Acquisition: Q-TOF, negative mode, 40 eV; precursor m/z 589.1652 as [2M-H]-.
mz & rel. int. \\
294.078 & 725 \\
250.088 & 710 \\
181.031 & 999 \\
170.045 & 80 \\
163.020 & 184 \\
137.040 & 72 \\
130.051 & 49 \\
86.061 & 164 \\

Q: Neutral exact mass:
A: 295.0856
Q: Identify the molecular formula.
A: C14H14FNO5
Q: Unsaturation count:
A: 8
Q: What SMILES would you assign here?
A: c1cc(F)cc2c1OC(C(=O)N1CCOCC1C(=O)O)C2
Q: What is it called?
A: 4-(5-fluoro-2,3-dihydro-1-benzofuran-2-carbonyl)morpholine-3-carboxylic acid
